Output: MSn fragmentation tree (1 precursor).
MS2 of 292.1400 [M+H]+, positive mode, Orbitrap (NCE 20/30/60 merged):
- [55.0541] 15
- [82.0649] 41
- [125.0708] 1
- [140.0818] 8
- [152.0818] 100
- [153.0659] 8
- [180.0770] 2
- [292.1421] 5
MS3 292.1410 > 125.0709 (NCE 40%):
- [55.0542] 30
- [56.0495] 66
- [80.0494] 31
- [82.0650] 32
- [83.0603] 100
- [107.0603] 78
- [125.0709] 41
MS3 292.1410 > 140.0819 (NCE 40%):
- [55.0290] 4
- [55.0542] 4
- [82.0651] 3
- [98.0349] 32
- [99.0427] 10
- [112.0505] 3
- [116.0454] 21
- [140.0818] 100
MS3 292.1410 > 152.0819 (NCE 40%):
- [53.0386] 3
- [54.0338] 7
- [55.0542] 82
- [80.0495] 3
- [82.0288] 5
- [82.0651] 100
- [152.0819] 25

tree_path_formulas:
C13H18N5O3+ -(C7H9N3O2)-> C6H9N2O+
C13H18N5O3+ -(C7H8N2O2)-> C6H10N3O+
C13H18N5O3+ -(C6H8N2O2)-> C7H10N3O+
FORMULA	C13H17N5O3
SMILES	Cc1noc(C)c1NC(=O)Cn1nc2n(c1=O)CCCC2
